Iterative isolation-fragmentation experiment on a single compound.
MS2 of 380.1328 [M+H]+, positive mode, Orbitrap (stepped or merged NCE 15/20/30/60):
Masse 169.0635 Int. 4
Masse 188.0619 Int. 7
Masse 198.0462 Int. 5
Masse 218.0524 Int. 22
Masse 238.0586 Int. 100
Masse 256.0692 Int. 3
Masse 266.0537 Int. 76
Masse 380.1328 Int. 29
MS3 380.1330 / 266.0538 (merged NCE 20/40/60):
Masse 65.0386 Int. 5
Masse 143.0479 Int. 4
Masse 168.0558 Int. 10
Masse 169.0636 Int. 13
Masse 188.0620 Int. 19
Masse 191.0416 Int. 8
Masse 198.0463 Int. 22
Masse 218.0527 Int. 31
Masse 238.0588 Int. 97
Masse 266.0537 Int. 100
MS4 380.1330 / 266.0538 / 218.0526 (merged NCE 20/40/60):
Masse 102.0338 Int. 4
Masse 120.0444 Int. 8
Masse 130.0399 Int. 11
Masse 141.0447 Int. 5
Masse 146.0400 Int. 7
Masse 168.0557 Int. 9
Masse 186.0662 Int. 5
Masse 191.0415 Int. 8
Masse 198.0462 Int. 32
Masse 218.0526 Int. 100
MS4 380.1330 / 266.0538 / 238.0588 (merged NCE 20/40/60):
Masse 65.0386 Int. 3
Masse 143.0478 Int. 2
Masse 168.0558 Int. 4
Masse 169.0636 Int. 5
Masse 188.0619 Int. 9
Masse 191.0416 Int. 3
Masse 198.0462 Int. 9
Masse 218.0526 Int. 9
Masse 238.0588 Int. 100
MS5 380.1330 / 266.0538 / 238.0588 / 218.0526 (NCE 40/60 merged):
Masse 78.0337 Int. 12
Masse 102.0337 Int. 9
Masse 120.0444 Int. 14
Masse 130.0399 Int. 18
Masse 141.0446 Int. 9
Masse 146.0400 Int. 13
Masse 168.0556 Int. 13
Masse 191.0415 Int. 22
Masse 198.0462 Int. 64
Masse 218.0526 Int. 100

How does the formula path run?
C17H17F3N5O2+, minus C5H10N2O gives C12H7F3N3O+, minus CHFO gives C11H6F2N3+
C17H17F3N5O2+, minus C5H10N2O gives C12H7F3N3O+, minus CO gives C11H7F3N3+, minus FH gives C11H6F2N3+
Q: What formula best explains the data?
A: C17H16F3N5O2
Q: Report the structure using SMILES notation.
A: O=C1CC(CNC(=O)c2cccc(Nc3nccc(C(F)(F)F)n3)c2)CN1
